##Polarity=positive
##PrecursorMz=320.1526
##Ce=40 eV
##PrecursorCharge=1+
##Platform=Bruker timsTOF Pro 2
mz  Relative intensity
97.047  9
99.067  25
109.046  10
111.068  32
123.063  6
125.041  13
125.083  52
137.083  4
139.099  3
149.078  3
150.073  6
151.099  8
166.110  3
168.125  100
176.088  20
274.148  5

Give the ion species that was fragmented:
[M+H]+
So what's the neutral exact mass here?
319.1445
Empirical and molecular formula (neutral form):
C15H18FN5O2
Diagnostic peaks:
109.046 = fluorobenzyl
Deduced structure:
Cn1cnnc1N1CCN(C(C(=O)O)c2ccccc2F)CC1
